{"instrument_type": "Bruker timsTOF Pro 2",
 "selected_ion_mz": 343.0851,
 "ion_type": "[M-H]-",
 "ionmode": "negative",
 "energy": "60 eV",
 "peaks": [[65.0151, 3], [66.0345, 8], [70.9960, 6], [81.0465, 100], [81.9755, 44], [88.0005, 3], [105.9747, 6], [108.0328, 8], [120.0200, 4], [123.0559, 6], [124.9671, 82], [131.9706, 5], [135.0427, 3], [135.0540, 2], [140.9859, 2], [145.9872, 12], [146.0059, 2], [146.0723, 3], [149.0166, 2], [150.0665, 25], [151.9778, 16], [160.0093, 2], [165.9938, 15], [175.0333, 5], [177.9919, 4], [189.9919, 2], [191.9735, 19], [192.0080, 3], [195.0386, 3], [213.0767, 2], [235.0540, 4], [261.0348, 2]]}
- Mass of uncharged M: 344.0919
- Candidate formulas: C14H21ClF3O2P (+1.2 ppm), C14H15F3N4OS (+1.5 ppm), C13H26Cl2N2S2 (+2.7 ppm), C11H14ClFN8O2 (+3.3 ppm), C11H19F2N2O6P (-7.3 ppm); 92 CHNOPSFCl formulas within 10 ppm
- Assigned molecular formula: C14H15F3N4OS
- Top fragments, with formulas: 165.9938 C5H3F3NS-; 151.9778 C4HF3NS-; 150.0665 C7H8N3O-; 145.9872 C5H2F2NS-; 123.0559 C6H7N2O-; 108.0328 C5H4N2O-; 81.9755 C3NS-; 66.0345 C4H4N-
- Functional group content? amide; piperidine; pyrazole; thiazole; trifluoromethyl
- Structural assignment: Cc1cc(C(=O)N2CCC(c3nc(C(F)(F)F)cs3)CC2)[nH]n1
